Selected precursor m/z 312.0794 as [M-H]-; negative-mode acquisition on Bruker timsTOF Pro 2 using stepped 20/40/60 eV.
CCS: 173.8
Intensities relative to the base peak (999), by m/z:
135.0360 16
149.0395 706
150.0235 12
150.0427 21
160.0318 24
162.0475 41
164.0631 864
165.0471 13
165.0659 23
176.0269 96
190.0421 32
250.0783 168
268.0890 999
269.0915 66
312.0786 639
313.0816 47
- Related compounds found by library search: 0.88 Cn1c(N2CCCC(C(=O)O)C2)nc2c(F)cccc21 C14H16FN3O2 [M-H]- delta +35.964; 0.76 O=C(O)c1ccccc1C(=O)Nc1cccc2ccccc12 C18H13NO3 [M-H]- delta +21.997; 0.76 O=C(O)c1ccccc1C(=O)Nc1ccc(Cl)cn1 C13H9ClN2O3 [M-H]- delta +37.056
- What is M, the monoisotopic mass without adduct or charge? 313.0863
- Chemical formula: C16H12FN3O3
- Can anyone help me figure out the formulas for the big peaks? 268.0890 C15H11FN3O-; 250.0783 C15H9FN3-; 164.0631 C8H7FN3-
- Proposed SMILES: Cn1c(NC(=O)c2cccc(C(=O)O)c2)nc2cc(F)ccc21
